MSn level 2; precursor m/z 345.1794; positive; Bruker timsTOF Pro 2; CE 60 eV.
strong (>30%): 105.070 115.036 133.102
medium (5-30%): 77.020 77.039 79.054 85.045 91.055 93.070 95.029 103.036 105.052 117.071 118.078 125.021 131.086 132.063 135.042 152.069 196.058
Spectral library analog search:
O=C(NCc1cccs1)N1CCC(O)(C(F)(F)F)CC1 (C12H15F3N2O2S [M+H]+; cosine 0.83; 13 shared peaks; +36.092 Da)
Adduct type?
[M+H]+
Best-fit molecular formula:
C17H23F3N2O2
What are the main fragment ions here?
115.036 C6H5F2+; 105.070 C8H9+; 91.055 C7H7+
Candidate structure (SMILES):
C1CC(O)(C(F)(F)F)CCN1C(=O)NCc1c(C)cc(C)cc1C
